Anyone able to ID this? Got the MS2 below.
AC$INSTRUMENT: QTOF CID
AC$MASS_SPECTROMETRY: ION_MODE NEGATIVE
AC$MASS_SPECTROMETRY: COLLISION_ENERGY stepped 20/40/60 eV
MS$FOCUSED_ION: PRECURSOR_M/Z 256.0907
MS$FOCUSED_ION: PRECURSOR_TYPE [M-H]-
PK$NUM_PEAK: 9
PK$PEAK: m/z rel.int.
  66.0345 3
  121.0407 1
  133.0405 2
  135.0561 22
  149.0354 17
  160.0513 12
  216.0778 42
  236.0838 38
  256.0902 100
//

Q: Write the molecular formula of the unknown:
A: C11H13F2N3O2
Q: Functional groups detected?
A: amide, pyrimidine
Q: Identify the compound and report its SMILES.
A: CC(NC(=O)c1cc(=O)[nH]c(C2CC2)n1)C(F)F
